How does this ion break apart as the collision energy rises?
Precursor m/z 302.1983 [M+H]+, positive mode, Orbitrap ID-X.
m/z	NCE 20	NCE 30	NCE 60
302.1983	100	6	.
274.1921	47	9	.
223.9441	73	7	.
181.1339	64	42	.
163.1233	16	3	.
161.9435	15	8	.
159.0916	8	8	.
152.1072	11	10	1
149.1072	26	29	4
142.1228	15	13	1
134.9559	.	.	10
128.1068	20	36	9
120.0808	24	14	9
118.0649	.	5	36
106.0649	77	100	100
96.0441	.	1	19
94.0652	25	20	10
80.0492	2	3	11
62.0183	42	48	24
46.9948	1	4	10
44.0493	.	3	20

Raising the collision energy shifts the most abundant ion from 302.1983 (C16H24N5O+) to 106.0649 (C7H8N+).
{"fragments": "128.1068 C7H14NO+; 106.0649 C7H8N+; 96.0441 C5H6NO+; 94.0652 C6H8N+; 80.0492 C5H6N+; 44.0493 C2H6N+", "formula": "C16H23N5O", "smiles": "COC1CCN(Cc2cn(CCc3ccccn3)nn2)CC1"}
